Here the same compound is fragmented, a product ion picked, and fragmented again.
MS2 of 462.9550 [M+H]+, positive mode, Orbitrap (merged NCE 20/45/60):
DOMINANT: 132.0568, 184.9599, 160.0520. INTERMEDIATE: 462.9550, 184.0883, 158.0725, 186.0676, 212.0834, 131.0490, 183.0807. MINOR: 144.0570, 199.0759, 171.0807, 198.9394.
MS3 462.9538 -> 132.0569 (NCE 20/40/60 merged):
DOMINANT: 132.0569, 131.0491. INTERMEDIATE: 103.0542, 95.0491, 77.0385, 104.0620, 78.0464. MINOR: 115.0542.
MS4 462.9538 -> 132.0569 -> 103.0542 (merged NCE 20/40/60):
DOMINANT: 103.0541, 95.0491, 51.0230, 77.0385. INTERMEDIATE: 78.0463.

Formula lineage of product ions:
C20H17Br2O3+ -(C11H9Br2O2)-> C9H8O+ -(CHO)-> C8H7+
- Which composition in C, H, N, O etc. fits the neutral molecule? C20H16Br2O3
- Structure, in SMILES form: O=C1C(=Cc2ccc(O)c(Br)c2)CCCC1=Cc1ccc(O)c(Br)c1
- Putative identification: Histone Acetyltransferase Inhibitor II
